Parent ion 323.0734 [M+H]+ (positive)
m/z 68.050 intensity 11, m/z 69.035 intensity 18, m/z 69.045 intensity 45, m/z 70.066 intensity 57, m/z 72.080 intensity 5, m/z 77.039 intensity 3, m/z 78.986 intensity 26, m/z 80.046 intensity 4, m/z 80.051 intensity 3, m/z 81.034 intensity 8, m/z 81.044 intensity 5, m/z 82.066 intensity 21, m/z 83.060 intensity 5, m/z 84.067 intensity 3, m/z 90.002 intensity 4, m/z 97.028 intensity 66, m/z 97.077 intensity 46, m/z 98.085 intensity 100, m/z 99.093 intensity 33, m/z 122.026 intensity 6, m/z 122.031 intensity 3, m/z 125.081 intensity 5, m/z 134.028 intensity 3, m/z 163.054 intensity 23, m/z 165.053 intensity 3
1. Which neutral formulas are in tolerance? C11H18N2O5S2 (+1.3 ppm), C11H13ClF6N2 (-3.2 ppm), C19H12ClFN2 (-3.7 ppm), C15H13F2N2O2P (-6.7 ppm), C15H16ClN2O2P (+7.2 ppm); 90 CHNOPSFCl formulas within 10 ppm
2. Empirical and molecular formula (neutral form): C11H18N2O5S2
3. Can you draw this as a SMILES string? Cc1ccc(S(=O)(=O)N2CCCN(S(C)(=O)=O)CC2)o1
4. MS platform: Bruker timsTOF Pro 2
5. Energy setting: 60 eV
6. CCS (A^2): 161.1
